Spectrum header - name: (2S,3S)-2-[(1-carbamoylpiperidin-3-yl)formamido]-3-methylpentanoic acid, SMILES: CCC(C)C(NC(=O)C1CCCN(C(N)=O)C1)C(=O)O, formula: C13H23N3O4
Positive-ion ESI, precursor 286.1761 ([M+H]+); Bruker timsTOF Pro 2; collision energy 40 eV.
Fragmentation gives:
84.0811 (100), 86.0970 (26), 94.0654 (42), 110.0603 (13), 112.0761 (69), 127.0871 (30), 128.0710 (12), 138.0557 (13), 139.0872 (26), 155.0819 (72), 167.0822 (21), 223.1446 (40)
Collision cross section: 167.3
